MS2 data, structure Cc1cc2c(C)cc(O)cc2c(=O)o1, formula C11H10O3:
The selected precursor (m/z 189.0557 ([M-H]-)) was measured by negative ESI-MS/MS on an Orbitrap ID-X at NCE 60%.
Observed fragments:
Abundant (> 30 %) at m/z 146.0372 [C9H6O2-] 105.0344 81.0344 159.0450 [C10H7O2-] 189.0553 [C11H9O3-] 41.0030 133.0658 [C9H9O-].
Less abundant (5–30 %) at m/z 118.0423 [C8H6O-] 147.0450 [C9H7O2-] 63.0238 145.0294 [C9H5O2-] 174.0320 [C10H6O3-].
